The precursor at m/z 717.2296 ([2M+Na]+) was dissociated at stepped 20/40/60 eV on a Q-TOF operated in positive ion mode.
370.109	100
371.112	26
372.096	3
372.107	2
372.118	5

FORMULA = C18H21NO4S
FRAGMENTS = 370.109 C18H21NNaO4S+
